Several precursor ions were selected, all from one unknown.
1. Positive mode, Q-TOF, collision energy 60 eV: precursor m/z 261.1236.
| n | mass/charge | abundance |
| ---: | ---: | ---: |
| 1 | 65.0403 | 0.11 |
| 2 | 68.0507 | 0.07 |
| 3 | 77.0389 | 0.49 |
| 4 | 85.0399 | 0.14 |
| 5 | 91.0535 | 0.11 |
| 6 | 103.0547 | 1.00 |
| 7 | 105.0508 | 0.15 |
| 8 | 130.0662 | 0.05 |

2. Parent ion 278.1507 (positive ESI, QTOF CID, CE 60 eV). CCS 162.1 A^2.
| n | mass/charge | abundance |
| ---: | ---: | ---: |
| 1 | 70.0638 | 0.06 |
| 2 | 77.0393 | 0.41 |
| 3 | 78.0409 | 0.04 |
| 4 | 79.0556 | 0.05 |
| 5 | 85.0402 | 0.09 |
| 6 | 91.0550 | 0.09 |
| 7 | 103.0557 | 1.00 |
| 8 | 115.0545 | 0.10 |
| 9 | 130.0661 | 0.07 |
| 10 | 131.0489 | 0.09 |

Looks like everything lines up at 277.1429 from 261.1236 as [M+H-NH3]+; 277.1434 from 278.1507 as [M+H]+ neutral.
Anyone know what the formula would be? C14H19N3O3. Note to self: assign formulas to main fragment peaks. from the [M+H-NH3]+ precursor, 103.0547 C8H7+; 91.0535 C7H7+; 85.0399 C3H5N2O+; 77.0389 C6H5+; 68.0507 C4H6N+. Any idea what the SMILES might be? NC(=O)N1CCC(NC(=O)C(O)Cc2ccccc2)C1.
